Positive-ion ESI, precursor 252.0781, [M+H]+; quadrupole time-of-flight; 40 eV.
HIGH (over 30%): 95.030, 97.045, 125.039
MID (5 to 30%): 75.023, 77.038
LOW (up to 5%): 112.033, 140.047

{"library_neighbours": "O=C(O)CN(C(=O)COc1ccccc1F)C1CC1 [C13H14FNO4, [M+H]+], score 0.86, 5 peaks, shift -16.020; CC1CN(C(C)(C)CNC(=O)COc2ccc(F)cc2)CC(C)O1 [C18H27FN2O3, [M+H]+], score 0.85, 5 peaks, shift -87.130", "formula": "C11H10FN3O3", "fragments": "125.039 C7H6FO+, 97.045 C6H6F+, 95.030 C6H4F+", "groups": "amide; benzene ring; aryl fluoride", "smiles": "n1onc(NC(=O)COc2ccc(F)cc2)c1C"}
